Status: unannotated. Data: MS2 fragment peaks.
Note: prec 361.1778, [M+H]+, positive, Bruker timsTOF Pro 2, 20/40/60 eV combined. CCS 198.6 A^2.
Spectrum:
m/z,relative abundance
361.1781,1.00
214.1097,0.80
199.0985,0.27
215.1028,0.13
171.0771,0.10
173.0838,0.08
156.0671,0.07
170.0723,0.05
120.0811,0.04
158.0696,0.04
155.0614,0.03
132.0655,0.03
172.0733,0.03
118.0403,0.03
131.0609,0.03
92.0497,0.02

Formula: C20H20N6O
Groups: pyridine, pyrazole
Smiles: Cc1cc(C)n(-c2ccc(-c3noc(C(C)(C)c4cccnc4)n3)cn2)n1
Name: 2-(3,5-dimethyl-1H-pyrazol-1-yl)-5-{5-[2-(pyridin-3-yl)propan-2-yl]-1,2,4-oxadiazol-3-yl}pyridine
